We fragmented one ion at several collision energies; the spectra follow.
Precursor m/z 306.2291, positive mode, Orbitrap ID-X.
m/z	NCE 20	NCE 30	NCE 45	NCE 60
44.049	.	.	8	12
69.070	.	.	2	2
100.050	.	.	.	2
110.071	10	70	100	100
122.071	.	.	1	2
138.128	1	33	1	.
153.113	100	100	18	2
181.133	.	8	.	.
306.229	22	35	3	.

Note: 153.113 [C7H13N4+] is the top peak at low CE, replaced by 110.071 [C5H8N3+] once the energy is high.
1. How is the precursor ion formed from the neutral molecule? [M+H]+
2. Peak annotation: 153.113 C7H13N4+; 138.128 C9H16N+; 110.071 C5H8N3+; 44.049 C2H6N+
3. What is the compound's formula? C16H27N5O
4. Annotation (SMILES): CN(Cc1nnc2n1CCC2)C(=O)NC1CCCCCCC1
